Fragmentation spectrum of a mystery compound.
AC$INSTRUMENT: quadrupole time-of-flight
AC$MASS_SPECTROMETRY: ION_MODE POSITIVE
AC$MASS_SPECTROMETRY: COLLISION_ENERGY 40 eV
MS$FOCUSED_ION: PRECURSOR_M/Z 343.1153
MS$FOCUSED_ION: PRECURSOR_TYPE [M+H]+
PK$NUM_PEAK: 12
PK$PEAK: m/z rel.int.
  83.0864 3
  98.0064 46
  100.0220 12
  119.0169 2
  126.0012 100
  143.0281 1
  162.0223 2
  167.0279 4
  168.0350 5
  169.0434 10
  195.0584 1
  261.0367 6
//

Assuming [M+H]+, subtracting the adduct gives 343.1153 - 1.0073 = 342.1080 Da for the neutral.
Note: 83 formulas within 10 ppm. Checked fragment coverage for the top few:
C8H19F4N4O4P +0.1 ppm, 98%
C13H16F2N6OS +1.7 ppm, 100%
C15H22N2O3S2 +2.5 ppm, 100%
C11H21F2N4O2PS -3.1 ppm, 100%
C11H18F3N4O3P +3.4 ppm, 99%
Coverage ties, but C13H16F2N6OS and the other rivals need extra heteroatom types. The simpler C15H22N2O3S2 is right (+2.5 ppm; RDBE 6).
Identify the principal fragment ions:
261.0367 C9H13N2O3S2+, loss of C6H10
169.0434 C7H9N2OS+, loss of C8H14O2S
126.0012 C5H4NOS+, loss of C10H19NO2S
100.0220 C4H6NS+, loss of C11H17NO3S
98.0064 C4H4NS+, loss of C11H19NO3S
Putative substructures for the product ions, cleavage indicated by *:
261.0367 *N(C(=O)c1cnc(C)s1)C1CCS(=O)(=O)C1
126.0012 *C(=O)c1cnc(C)s1
100.0220 *c1cnc(C)s1
98.0064 *c1cnc(C)s1
The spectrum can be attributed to N-cyclohexyl-N-(1,1-dioxo-1lambda6-thiolan-3-yl)-2-methyl-1,3-thiazole-5-carboxamide, C15H22N2O3S2, Cc1ncc(C(=O)N(C2CCCCC2)C2CCS(=O)(=O)C2)s1.
